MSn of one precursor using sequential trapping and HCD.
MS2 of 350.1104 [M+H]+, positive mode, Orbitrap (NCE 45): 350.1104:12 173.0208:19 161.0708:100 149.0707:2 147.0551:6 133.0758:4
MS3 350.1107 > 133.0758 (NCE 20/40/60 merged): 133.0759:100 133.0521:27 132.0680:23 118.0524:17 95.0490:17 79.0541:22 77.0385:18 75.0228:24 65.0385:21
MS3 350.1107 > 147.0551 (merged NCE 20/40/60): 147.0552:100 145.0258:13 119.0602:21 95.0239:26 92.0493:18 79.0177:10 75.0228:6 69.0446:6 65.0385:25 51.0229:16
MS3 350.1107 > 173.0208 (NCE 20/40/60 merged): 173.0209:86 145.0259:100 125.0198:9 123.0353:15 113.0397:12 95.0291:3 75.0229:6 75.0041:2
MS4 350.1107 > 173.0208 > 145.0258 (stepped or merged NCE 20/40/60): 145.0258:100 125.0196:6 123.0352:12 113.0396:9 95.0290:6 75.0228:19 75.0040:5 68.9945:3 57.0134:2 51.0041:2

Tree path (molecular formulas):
C17H15F3N3O2+ -(C9H6F3NO2)-> C8H9N2+
C17H15F3N3O2+ -(C9H8F3NO)-> C8H7N2O+
C17H15F3N3O2+ -(C9H11N3O)-> C8H4F3O+ -(CO)-> C7H4F3+
{"formula": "C17H14F3N3O2", "smiles": "Cn1nccc1-c1ccc(CNC(=O)c2ccccc2C(F)(F)F)o1"}
